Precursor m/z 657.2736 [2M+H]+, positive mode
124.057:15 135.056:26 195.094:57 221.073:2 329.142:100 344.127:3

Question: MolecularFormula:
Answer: C17H17FN4O2
Question: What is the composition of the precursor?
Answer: C34H35F2N8O4+
Question: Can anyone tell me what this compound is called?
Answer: 3-[1-(2-fluorophenyl)-2-oxopyrrolidin-3-yl]-1-[(pyridin-3-yl)methyl]urea
Question: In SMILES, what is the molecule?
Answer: O=C(NCc1cccnc1)NC1CCN(c2ccccc2F)C1=O
Question: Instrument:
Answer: Bruker timsTOF Pro 2
Question: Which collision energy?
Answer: 20/40/60 eV combined
Question: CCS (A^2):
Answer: 239.3
